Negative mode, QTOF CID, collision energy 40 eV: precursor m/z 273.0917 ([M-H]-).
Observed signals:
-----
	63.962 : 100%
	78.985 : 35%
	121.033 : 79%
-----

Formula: C11H18N2O4S
Smiles: Cc1cc(C(=O)NCCS(=O)(=O)C(C)(C)C)on1
